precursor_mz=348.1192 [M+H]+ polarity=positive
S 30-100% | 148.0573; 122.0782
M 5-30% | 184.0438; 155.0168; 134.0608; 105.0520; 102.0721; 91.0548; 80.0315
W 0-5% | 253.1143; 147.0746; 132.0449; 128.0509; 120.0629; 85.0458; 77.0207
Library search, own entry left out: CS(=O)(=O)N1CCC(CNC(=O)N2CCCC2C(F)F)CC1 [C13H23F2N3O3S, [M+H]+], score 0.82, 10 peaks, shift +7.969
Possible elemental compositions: C14H19F2N3O3S (+1.2 ppm), C17H15F6N (+3.0 ppm), C15H20F2NO4P (+6.1 ppm), C12H19ClFN7S (+6.9 ppm), C10H21ClF2N5O2P (+8.6 ppm); 78 CHNOPSFCl formulas within 10 ppm
What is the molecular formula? C14H19F2N3O3S
How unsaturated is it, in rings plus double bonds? 6
Moieties: sulfonamide; urea; benzene ring; pyrrolidine
Can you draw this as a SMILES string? c1ccc(S(=O)(=O)NC)cc1CNC(=O)N1CCCC1C(F)F
Instrument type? Bruker timsTOF Pro 2
CE: 40 eV
CCS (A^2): 177.0
